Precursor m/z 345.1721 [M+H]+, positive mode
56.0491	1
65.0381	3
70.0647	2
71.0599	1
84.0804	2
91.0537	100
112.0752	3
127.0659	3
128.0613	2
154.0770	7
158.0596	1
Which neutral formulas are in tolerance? C18H21FN4O2 (-0.1 ppm), C21H20N4O (+3.2 ppm), C15H27F3O3S (+4.4 ppm); 28 CHNOPSFCl formulas within 5 ppm
What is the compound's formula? C18H21FN4O2
Groups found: amide; benzene ring; piperazine; pyrimidine; aryl fluoride
Structure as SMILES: Cc1ncnc(N2CCN(C(=O)COCc3ccccc3)CC2)c1F
MS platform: Orbitrap ID-X
Which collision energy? NCE 60%
